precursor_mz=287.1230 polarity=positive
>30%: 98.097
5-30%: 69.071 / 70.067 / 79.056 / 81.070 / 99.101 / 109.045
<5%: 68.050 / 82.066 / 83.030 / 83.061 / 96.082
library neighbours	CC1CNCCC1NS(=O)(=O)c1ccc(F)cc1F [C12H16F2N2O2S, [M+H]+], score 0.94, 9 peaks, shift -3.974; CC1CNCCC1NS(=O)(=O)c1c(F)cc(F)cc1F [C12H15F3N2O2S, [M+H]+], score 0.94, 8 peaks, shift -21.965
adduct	[M+H]+
candidate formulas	C11H13F3N6 (+1.2 ppm), C13H19FN2O2S (+2.1 ppm), C8H20ClFN6S (+5.1 ppm); 31 CHNOPSFCl formulas within 10 ppm
formula	C13H19FN2O2S
fragments	109.045 C7H6F+, 98.097 C6H12N+, 81.070 C6H9+, 70.067 C4H8N+, 69.071 C5H9+
groups	secondary amine, sulfonamide, benzene ring, aryl fluoride
smiles	Cc1cccc(F)c1S(=O)(=O)NC1CCCNCC1
instrument	Bruker timsTOF Pro 2
collision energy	60 eV
ccs	164.9
